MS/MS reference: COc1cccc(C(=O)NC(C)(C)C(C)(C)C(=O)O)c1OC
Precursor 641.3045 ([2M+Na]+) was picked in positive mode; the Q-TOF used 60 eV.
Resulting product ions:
- major (above 30% of base peak): 204.064 [C9H11NNaO3+], 332.147 [C16H23NNaO5+]
- moderate (5-30%): 205.048, 244.094 [C12H15NNaO3+]
- minor (below 5%): 150.089 [C7H13NNaO+]
